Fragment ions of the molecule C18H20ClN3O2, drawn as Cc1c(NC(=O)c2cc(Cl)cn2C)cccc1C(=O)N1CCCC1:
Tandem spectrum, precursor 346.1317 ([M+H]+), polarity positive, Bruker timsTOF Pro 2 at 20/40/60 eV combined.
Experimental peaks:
over 30%: 346.1320; 142.0062; 275.0586; 231.1139
5 to 30%: 116.0270; 160.0402; 189.0672; 98.0612
CCS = 188.4
